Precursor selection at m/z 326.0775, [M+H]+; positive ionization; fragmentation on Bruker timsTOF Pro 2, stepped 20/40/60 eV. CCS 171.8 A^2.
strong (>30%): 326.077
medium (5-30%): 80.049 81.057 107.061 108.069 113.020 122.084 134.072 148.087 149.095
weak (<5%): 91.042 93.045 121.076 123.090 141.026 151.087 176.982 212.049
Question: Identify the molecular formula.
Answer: C14H13F2N3O2S
Question: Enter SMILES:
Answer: c1(NS(=O)(=O)c2cc(F)ccc2F)cc(C2CC2)nc(C)n1
Question: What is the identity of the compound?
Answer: N-(6-cyclopropyl-2-methylpyrimidin-4-yl)-2,5-difluorobenzene-1-sulfonamide
